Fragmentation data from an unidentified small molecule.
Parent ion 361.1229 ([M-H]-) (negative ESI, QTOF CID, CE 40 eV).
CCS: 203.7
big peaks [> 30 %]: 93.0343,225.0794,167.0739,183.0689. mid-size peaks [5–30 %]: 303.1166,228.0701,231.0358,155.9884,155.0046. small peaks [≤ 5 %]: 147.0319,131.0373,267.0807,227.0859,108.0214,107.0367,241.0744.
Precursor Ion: C18H21N2O4S-
Formula: C18H22N2O4S
Rdbe: 9
Groups: amide, sulfonamide, benzene ring
Smiles: CC(C)N(C)S(=O)(=O)c1ccc(NC(=O)COc2ccccc2)cc1
